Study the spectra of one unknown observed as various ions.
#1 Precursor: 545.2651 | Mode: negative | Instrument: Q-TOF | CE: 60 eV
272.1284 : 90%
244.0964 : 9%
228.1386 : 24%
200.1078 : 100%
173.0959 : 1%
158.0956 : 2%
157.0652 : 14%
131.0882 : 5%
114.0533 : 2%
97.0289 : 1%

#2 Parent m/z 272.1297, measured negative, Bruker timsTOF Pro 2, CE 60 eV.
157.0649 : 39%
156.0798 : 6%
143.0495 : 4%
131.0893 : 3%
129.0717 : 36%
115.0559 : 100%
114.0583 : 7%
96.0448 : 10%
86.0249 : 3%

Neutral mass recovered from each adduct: 273.1362 from 545.2651 as [2M-H]-, 273.1370 from 272.1297 as [M-H]-.
- Formula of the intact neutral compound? C16H19NO3
- Assign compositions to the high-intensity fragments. from the [2M-H]- precursor, 272.1284 C16H18NO3-; 244.0964 C14H14NO3-; 228.1386 C15H18NO-; 200.1078 C13H14NO-; 157.0652 C11H9O-
- Identify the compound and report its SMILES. Cc1ccccc1C1CC1C(=O)NC1(C(=O)O)CCC1
- What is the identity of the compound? 1-[2-(2-methylphenyl)cyclopropaneamido]cyclobutane-1-carboxylic acid
